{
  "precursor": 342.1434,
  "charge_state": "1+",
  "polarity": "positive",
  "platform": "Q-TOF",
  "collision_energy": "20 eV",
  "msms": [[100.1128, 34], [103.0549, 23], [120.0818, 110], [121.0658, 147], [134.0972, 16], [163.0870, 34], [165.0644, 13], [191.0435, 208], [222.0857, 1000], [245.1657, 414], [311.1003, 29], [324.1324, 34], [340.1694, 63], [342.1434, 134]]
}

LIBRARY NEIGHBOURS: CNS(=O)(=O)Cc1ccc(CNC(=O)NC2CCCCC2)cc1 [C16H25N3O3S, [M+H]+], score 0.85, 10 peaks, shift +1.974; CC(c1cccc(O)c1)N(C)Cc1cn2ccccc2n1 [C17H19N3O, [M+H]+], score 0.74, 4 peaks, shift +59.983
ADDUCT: [M+H]+
NEUTRAL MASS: 341.1351
FORMULA: C16H18F3N3O2
PRECURSOR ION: C16H19F3N3O2+
FRAGMENTS: 324.1324 C16H17F3N3O+; 222.0857 C8H11F3N3O+; 191.0435 C7H6F3N2O+
SMILES: c1(C)nn(CC(F)(F)F)cc1C(=O)N(C)C(CO)c1ccccc1
